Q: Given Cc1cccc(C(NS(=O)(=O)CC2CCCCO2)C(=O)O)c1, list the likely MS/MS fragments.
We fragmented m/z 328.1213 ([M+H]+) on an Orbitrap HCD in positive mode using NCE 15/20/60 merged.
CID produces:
strong (>30%): 149.059 [C9H9O2+] 93.069 [C7H9+]
medium (5-30%): 91.054 [C7H7+] 282.116 [C14H20NO3S+] 121.064 [C8H9O+] 95.049 81.069 [C6H9+] 120.080 [C8H10N+]
weak (<5%): 79.054 [C6H7+] 103.054 [C8H7+] 105.069 [C8H9+]
